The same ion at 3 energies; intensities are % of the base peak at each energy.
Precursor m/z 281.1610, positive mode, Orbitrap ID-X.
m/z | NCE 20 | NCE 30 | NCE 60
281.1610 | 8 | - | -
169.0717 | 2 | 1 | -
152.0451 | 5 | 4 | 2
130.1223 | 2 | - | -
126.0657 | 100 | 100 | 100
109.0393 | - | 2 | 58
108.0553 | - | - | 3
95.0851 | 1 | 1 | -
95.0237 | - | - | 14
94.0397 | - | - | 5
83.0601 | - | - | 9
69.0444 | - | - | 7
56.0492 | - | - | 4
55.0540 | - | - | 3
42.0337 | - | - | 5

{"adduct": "[M+H]+", "fragments": "126.0657 C5H8N3O+, 109.0393 C5H5N2O+, 95.0237 C4H3N2O+", "formula": "C13H20N4O3", "smiles": "COc1nccc(NC(=O)NC2CCOC(C)(C)C2)n1"}
